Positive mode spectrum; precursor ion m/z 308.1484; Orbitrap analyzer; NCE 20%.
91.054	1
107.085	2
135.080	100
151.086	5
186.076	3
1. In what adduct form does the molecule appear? [M+H]+
2. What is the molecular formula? C16H21NO5
3. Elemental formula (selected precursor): C16H22NO5+
4. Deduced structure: CCOc1ccccc1CNC(=O)C1CC(C)C(C(=O)O)O1
